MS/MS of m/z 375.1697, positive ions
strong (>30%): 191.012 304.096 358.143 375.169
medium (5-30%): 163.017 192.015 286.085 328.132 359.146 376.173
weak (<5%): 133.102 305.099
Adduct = [M+H]+
Neutral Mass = 374.1617
Formula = C18H22F4N2O2
Fragments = 358.143 C18H20F4NO2+, 328.132 C17H18F4NO+, 304.096 C14H14F4NO2+, 191.012 C8H3F4O+, 163.017 C7H3F4+
Groups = amide, primary amine, benzene ring, piperidine, trifluoromethyl, aryl fluoride
Smiles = NC1CCOC(C2CCN(C(=O)c3cccc(C(F)(F)F)c3F)CC2)C1
Instrument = Bruker timsTOF Pro 2
Collision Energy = 20/40/60 eV combined
Ccs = 178.8
